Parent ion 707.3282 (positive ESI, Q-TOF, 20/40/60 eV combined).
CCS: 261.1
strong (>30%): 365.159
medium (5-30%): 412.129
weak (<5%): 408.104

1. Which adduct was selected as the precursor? [2M+Na]+
2. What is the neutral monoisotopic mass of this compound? 342.1692
3. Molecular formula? C18H22N4O3
4. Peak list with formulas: 365.159 C18H22N4NaO3+
